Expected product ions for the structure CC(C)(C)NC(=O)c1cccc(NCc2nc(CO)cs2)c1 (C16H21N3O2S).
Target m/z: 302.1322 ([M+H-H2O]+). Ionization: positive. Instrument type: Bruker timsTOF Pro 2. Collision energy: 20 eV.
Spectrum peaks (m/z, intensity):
strong (>30%): 205.134 [C12H17N2O+] 246.070 [C12H12N3OS+]
medium (5-30%): 229.043 [C12H9N2OS+] 302.132 [C16H20N3OS+]
weak (<5%): 120.044 [C7H6NO+] 149.072 [C8H9N2O+]
Ion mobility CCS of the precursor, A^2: 165.1
